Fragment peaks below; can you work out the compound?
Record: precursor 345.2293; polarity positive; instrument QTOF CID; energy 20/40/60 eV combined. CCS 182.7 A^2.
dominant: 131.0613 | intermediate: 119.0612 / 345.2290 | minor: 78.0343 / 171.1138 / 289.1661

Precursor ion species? [M+H]+
Which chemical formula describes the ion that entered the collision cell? C19H29N4O2+
Which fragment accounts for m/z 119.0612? C7H7N2+
Determine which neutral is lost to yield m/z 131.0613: C11H22N2O2
Formula: C19H28N4O2
Propose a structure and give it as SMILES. CC(C)(C)OC(=O)NCC1CCCN(Cc2cnc3ccccn23)C1
